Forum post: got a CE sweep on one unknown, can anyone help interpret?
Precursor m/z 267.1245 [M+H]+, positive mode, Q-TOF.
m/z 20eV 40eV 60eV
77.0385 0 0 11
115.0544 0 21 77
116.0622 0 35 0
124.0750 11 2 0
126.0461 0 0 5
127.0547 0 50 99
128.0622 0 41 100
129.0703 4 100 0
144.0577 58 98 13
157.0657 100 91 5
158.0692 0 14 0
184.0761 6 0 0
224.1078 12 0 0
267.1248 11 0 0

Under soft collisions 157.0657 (C11H9O+) leads; under hard collisions 128.0622 (C10H8+) leads.
1. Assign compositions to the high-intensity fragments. 157.0657 C11H9O+, 129.0703 C10H9+, 128.0622 C10H8+, 127.0547 C10H7+, 116.0622 C9H8+, 115.0544 C9H7+, 77.0385 C6H5+
2. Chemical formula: C15H14N4O
3. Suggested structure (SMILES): c1(COc2cccc3ccccc23)nnnn1C1CC1
